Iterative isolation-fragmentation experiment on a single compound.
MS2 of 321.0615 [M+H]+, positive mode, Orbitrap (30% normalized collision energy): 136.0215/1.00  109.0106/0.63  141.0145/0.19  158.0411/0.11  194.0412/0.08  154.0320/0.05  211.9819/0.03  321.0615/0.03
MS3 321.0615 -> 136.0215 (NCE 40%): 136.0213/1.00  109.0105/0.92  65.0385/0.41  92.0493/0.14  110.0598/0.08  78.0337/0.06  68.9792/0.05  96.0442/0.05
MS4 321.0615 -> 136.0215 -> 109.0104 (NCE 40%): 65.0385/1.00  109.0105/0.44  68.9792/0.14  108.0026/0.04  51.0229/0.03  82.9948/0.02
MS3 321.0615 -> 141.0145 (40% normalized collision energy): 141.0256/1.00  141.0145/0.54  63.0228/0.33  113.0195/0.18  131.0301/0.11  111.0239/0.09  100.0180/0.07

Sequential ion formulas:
C14H11F2N4OS+ -(C7H8N4S)-> C7H3F2O+
Formula: C14H10F2N4OS. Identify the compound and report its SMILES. O=C(NCc1cn(-c2ccsc2)nn1)c1c(F)cccc1F.
